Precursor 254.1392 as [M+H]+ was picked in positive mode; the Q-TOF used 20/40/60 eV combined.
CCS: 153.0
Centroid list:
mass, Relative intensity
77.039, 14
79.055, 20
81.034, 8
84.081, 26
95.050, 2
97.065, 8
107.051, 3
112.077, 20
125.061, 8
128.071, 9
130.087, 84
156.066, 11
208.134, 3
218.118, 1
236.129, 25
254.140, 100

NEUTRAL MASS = 253.1314
PRECURSOR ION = C13H20NO4+
NEUTRAL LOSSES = H2O (water) to 236.129
DIAGNOSTIC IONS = 84.081 = tetrahydropyridinium (piperidine type)
FORMULA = C13H19NO4
GROUPS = carboxylic acid; amide; piperidine
SMILES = O=C(O)C1CCCN(C(=O)C2CC3CCC2O3)C1
